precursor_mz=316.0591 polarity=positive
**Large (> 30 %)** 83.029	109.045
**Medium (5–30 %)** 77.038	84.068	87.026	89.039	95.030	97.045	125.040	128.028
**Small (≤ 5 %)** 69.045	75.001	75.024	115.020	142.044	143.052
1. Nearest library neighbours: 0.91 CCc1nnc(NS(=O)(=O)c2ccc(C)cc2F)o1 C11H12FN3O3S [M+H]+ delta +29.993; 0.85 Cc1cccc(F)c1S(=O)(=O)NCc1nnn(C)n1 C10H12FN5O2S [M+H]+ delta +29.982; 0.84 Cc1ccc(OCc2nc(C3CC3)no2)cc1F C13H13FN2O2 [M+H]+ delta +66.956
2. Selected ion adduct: [M+H]+
3. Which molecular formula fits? C12H14FN3O2S2
4. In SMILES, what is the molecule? O=S(=O)(Nc1nnc(C(C)C)s1)c1ccc(C)cc1F
5. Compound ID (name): 2-fluoro-4-methyl-N-[5-(propan-2-yl)-1,3,4-thiadiazol-2-yl]benzene-1-sulfonamide
6. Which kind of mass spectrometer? Bruker timsTOF Pro 2
7. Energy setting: 60 eV
8. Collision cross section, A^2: 167.5
